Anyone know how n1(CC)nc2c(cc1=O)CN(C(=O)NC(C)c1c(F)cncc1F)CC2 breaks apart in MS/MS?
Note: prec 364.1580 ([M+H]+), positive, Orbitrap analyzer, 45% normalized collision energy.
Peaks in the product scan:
178.097 999 C9H12N3O+
150.066 517 C7H8N3O+
116.031 278 C5H4F2N+
140.051 242
152.082 174 C7H10N3O+
180.113 152 C9H14N3O+
205.109 86 C10H13N4O+
156.077 51
185.052 50 C8H7F2N2O+
178.061 49 C8H8N3O2+
206.093 45 C10H12N3O2+
177.077 43 C8H9N4O+
